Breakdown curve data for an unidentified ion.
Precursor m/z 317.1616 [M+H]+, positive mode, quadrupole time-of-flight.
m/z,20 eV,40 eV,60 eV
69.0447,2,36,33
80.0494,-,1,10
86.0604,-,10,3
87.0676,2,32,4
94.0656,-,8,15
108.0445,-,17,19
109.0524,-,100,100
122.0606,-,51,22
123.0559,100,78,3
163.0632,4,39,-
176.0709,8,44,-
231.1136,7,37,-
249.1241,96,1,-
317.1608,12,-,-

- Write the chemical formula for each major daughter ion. 249.1241 C13H17N2O3+; 231.1136 C13H15N2O2+; 176.0709 C10H10NO2+; 123.0559 C6H7N2O+; 122.0606 C7H8NO+; 108.0445 C6H6NO+; 94.0656 C6H8N+; 86.0604 C4H8NO+
- Identify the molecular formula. C16H20N4O3
- Structure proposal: CN(C)C(=O)COc1ccc(NC(=O)CCn2cccn2)cc1
